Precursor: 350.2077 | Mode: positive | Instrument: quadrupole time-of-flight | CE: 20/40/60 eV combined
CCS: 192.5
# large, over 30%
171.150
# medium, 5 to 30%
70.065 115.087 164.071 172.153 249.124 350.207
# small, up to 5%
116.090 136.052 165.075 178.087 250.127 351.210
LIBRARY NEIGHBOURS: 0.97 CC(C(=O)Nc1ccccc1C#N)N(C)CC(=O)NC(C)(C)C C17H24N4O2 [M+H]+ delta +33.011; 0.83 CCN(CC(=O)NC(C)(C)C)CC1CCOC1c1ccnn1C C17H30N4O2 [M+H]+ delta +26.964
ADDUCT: [M+H]+
FORMULA: C18H27N3O4
FRAGMENTS: 249.124 C13H17N2O3+; 178.087 C10H12NO2+; 171.150 C9H19N2O+; 164.071 C9H10NO2+; 115.087 C5H11N2O+; 70.065 C4H8N+
GROUPS: amide, tertiary amine, benzene ring
NAME: 2-{[(tert-butylcarbamoyl)methyl](methyl)amino}-N-(2,3-dihydro-1,4-benzodioxin-6-yl)propanamide
SMILES: CC(C(=O)Nc1ccc2c(c1)OCCO2)N(C)CC(=O)NC(C)(C)C
